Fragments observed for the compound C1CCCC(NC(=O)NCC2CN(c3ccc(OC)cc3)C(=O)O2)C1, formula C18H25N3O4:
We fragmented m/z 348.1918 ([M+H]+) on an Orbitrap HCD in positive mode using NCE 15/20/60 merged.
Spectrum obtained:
[55.0540, 0.02] [C4H7+]
[56.0492, 0.29] [C3H6N+]
[70.0648, 0.03] [C4H8N+]
[83.0852, 0.03] [C6H11+]
[108.0567, 0.07]
[122.0597, 0.06] [C7H8NO+]
[123.0675, 0.03] [C7H9NO+]
[136.0754, 0.19] [C8H10NO+]
[150.0911, 0.06] [C9H12NO+]
[162.0911, 0.07] [C10H12NO+]
[223.1077, 1.00] [C11H15N2O3+]
[348.1932, 0.04]
